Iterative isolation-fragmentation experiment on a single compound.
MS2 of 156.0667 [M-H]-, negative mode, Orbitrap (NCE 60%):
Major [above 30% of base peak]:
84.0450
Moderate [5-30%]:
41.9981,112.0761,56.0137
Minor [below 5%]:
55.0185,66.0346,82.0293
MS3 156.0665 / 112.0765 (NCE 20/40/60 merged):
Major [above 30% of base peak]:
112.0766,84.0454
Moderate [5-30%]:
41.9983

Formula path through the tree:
C7H10NO3-, minus CO2 gives C6H10NO-
Predicted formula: C7H11NO3
Deduced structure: CNC(=O)C1(C(=O)O)CCC1
What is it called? 1-(methylcarbamoyl)cyclobutane-1-carboxylic acid
